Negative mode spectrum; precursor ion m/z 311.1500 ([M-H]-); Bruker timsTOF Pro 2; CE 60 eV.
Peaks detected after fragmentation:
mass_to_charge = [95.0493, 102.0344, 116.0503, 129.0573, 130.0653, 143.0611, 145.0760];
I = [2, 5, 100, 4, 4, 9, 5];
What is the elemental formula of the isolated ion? C17H19N4O2-. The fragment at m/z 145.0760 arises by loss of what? C8H10N2O2. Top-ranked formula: C17H20N4O2. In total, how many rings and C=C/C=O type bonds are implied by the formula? 10. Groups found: amide; lactam; benzene ring; pyrazole. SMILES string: C1CCCC(=O)NC1C(=O)NCc1ccccc1-n1cccn1.
